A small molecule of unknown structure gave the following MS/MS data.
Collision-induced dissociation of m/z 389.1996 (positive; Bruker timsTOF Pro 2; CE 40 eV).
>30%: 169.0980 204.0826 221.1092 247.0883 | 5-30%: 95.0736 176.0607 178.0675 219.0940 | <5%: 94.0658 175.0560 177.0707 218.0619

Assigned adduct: [M+H]+. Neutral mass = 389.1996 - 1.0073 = 388.1923 Da.
Got 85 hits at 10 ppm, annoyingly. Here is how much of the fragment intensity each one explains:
C13H25FN10OS +1.5 ppm, 100%
C20H28N4O2S -2.5 ppm, 100%
C20H25FN4O3 +3.2 ppm, 100%
C16H24N10S +4.4 ppm, 100%
No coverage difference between C20H25FN4O3 and C16H24N10S was observed; formula = C20H25FN4O3 (+3.2 ppm, RDBE 10).
Going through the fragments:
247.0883 C13H12FN2O2+, loss of C7H14N2O
221.1092 C12H14FN2O+, loss of C8H12N2O2
219.0940 C12H12FN2O+, loss of C8H14N2O2
204.0826 C12H11FNO+, loss of C8H15N3O2
178.0675 C10H9FNO+, loss of C10H17N3O2
177.0707 C11H10FO+, loss of C9H16N4O2
175.0560 C11H8FO+, loss of C9H18N4O2
Observed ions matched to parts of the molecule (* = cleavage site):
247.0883 *C(=O)N1CCC(c2noc3cc(F)ccc23)CC1
221.1092 *N1CCC(c2noc3cc(F)ccc23)CC1
219.0940 *N1CCC(c2noc3cc(F)ccc23)CC1
204.0826 *CCC(CC*)c1noc2cc(F)ccc12
Structure: CN1CCC(CNC(=O)N2CCC(c3noc4cc(F)ccc34)CC2)CC1=O (C20H25FN4O3).
